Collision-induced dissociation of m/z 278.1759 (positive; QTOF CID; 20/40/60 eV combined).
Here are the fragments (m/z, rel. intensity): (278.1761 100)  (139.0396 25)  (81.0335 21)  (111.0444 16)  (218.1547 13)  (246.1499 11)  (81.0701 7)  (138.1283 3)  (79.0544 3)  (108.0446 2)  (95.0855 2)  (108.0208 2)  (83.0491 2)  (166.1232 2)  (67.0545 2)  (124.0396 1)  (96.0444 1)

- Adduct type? [M+H]+
- Determine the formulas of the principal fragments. 246.1499 C15H20NO2+, 218.1547 C14H20NO+, 139.0396 C7H7O3+, 138.1283 C9H16N+, 111.0444 C6H7O2+, 81.0701 C6H9+, 81.0335 C5H5O+
- Which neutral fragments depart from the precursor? CH4O (methanol) to 246.1499
- Empirical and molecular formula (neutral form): C16H23NO3
- Structural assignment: COCc1ccc(C(=O)N2CCC3(CCCCC3)C2)o1
- Record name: 2-[5-(methoxymethyl)furan-2-carbonyl]-2-azaspiro[4.5]decane
